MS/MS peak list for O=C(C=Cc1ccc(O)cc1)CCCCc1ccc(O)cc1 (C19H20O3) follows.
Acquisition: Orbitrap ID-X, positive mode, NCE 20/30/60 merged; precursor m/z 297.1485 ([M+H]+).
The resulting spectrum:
Dominant [30-100%]: 91.0540 / 105.0696 / 107.0489 / 119.0489 / 133.0648 / 147.0440 / 159.0806 / 297.1500
Intermediate [5-30%]: 79.0538 / 121.0283 / 123.0440 / 131.0855 / 144.0569 / 177.0915 / 185.0967 / 203.1072
